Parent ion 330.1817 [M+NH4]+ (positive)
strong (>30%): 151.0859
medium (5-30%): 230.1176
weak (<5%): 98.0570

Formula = C18H20N2O3
Fragments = 151.0859 C8H11N2O+
Smiles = C(=O)(CCc1ccccc1OC)Nc1cccc(C(=O)NC)c1
Name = 3-[3-(2-methoxyphenyl)propanamido]-N-methylbenzamide
Instrument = Bruker timsTOF Pro 2
Collision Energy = 20 eV
Ccs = 261.6
